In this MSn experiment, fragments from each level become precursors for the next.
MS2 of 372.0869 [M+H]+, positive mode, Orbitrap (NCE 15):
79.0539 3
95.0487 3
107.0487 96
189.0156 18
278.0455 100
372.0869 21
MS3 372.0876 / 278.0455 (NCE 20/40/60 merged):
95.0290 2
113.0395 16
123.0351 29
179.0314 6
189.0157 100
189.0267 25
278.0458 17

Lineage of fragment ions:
C17H17F3NO3S+, minus C6H6O gives C11H11F3NO2S+
1. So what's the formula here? C17H16F3NO3S
2. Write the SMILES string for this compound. O=C(c1cccc(OC(F)(F)F)c1)N1CCSC(c2ccco2)CC1
